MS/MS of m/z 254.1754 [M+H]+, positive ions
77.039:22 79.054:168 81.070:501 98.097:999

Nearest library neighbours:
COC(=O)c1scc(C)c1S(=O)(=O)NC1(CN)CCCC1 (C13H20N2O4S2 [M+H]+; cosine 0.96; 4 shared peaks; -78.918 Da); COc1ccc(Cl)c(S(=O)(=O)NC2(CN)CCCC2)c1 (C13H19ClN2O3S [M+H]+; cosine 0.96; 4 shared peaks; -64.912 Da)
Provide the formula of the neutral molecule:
C14H23NO3
Resolved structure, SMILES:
CCOC(=O)C1(NC(=O)C2CCC2)CCCCC1
MS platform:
Bruker timsTOF Pro 2
Which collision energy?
60 eV
CCS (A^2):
157.2
